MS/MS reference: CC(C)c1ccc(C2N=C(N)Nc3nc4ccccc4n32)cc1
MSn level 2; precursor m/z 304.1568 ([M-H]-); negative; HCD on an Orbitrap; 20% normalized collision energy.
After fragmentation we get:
304.157 68
262.135 10
157.052 20
132.057 100
